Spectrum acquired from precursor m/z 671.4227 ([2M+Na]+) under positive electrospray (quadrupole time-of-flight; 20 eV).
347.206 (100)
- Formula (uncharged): C16H28N4O3
- Major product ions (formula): 347.206 C16H28N4NaO3+
